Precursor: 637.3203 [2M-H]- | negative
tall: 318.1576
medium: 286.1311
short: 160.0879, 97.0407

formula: C15H21N5O3
precursor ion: C30H41N10O6-
fragments: 318.1576 C15H20N5O3-, 286.1311 C14H16N5O2-
smiles: c1(=O)[nH]c(C(=O)NC2CCCc3cnn(CCOC)c32)cn1C
instrument: Bruker timsTOF Pro 2
collision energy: 40 eV
ccs: 241.1
